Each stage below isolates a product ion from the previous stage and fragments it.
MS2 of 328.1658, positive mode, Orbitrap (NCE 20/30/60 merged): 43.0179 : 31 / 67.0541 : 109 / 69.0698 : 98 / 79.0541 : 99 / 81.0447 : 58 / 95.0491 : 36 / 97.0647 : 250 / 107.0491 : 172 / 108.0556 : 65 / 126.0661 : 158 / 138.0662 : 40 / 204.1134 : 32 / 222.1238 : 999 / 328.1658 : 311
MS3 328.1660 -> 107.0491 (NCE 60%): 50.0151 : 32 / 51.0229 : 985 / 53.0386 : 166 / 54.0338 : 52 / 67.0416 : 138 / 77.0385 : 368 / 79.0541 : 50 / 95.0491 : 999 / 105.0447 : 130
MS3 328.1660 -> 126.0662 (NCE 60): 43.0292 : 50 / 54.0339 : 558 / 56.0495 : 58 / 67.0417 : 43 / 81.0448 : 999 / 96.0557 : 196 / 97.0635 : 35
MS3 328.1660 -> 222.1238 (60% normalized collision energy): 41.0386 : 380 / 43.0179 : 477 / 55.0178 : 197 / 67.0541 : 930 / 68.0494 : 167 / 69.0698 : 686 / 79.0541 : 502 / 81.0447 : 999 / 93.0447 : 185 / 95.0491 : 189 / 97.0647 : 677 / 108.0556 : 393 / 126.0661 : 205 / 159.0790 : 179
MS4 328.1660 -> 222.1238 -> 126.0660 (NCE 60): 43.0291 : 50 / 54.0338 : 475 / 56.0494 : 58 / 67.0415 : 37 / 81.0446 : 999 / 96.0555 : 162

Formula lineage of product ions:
C18H22N3O3+ -(C11H15N3O2)-> C7H7O+
C18H22N3O3+ -(C13H14O2)-> C5H8N3O+
C18H22N3O3+ -(C7H6O)-> C11H16N3O2+ -(C6H8O)-> C5H8N3O+
PRECURSOR_TYPE: [M+H]+
State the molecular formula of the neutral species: C18H21N3O3
Substance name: (2-{4,5-dihydro-3H-spiro[1,4-benzoxazepine-2,4'-oxan]-4-yl}pyrimidin-4-yl)methanol
Candidate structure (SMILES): C1COCCC12CN(c1nccc(CO)n1)Cc1ccccc1O2
